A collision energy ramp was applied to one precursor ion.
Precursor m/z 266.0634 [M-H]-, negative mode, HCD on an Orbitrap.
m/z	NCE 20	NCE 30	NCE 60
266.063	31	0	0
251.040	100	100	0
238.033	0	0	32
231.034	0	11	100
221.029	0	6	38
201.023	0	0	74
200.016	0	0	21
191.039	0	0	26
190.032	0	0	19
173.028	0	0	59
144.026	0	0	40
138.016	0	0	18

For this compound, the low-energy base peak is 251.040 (C12H7F2NO3-) and the high-energy base peak is 231.034 (C12H6FNO3-).
Fragments: 251.040 C12H7F2NO3-, 238.033 C11H6F2NO3-, 231.034 C12H6FNO3-, 221.029 C11H5F2NO2-, 201.023 C11H4FNO2-, 200.016 C11H3FNO2-, 173.028 C10H4FNO-
Formula: C13H11F2NO3
Smiles: COC(=O)c1c[nH]c(-c2ccc(F)cc2F)c1OC
